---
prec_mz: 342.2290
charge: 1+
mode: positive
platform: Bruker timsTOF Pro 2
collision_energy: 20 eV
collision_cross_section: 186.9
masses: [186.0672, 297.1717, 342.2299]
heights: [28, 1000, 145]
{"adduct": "[M+H]+", "candidate_formulas": "C19H27N5O (+0.5 ppm), C16H28FN5O2 (-2.9 ppm), C11H28FN7O4 (+8.9 ppm); 19 CHNOPSFCl formulas within 10 ppm", "formula": "C19H27N5O", "fragments": "297.1717 C17H21N4O+", "neutral_losses": "C2H7N (dimethylamine or ethylamine) to 297.1717", "groups": "amide, tertiary amine, benzene ring, piperidine", "smiles": "CCC1(N(C)C)CCN(C(=O)Cc2ccc(-n3cnnc3)cc2)CC1", "name": "1-[4-(dimethylamino)-4-ethylpiperidin-1-yl]-2-[4-(4H-1,2,4-triazol-4-yl)phenyl]ethan-1-one"}
